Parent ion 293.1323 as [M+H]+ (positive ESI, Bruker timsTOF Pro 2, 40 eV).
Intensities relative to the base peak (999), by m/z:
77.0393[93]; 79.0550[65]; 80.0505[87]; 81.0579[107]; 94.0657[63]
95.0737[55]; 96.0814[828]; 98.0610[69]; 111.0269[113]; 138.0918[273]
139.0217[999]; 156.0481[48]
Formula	C15H20N2O2S
Smiles	C(C)c1ccsc1C(=O)NC(C)(C)c1c(C)noc1C
